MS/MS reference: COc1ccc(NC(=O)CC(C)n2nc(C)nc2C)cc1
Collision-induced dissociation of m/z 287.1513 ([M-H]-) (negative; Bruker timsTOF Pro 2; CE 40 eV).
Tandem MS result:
large [30-100%]: m/z 96.0569 [C4H6N3-]
medium [5-30%]: m/z 134.0258 [C7H4NO2-]
small [0-5%]: m/z 106.0290 [C6H4NO-]
